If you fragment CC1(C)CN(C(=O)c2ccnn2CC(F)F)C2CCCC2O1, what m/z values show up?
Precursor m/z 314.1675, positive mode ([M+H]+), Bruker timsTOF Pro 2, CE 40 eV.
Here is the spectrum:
mass|abundance
67.0549|0.060
85.0657|0.094
139.0308|1.000
159.0371|0.322
167.0987|0.050
210.1048|0.123
294.1621|0.067
314.1680|0.238
CCS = 172.6
